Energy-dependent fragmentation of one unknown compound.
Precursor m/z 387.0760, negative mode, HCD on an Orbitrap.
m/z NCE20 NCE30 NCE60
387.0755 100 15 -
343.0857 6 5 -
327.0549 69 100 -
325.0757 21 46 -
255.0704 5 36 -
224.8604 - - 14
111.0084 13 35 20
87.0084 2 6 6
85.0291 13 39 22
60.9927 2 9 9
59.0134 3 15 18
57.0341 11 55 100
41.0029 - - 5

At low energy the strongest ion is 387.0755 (C18H21Cl2O5-), but at high energy 57.0341 (C3H5O-) outgrows it.
Adduct: [M-H]-
Formula: C18H22Cl2O5
Smiles: O=C(O)CC1(O)CC(CCCCCCc2ccc(Cl)cc2Cl)OC1=O
